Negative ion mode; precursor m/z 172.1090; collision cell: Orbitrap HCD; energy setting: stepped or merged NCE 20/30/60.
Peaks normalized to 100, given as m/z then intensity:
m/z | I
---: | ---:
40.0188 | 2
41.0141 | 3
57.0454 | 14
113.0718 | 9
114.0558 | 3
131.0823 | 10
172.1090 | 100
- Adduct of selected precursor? [M-H]-
- Empirical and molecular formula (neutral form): C7H15N3O2
- Major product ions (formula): 113.0718 C5H9N2O-; 57.0454 C2H5N2-
- Best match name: N5-(1-Iminoethyl)ornithine
- Suggested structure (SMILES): CC(N)=NCCCC(N)C(=O)O
